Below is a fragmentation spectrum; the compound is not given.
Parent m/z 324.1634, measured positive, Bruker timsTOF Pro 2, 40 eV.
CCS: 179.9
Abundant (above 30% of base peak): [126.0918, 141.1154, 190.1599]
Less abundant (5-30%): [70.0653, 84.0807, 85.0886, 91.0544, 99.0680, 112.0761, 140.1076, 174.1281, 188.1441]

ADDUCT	[M+H]+
FORMULA	C17H25NO3S
SMILES	CC(C(=O)N1CCC(CCc2ccccc2)CC1)S(C)(=O)=O
